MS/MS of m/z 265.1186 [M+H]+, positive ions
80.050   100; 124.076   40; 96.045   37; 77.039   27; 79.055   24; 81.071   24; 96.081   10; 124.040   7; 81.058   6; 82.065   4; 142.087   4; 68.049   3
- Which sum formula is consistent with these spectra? C13H16N2O4
- MS2 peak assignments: 124.076 C7H10NO+; 124.040 C6H6NO2+; 96.081 C6H10N+; 96.045 C5H6NO+; 81.071 C6H9+; 80.050 C5H6N+; 79.055 C6H7+; 77.039 C6H5+
- Top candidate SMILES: Cc1cc(CC(=O)N2C3CCC2C(C(=O)O)C3)no1
- Which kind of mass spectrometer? Bruker timsTOF Pro 2
- Which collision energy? 60 eV
- Collision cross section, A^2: 155.1
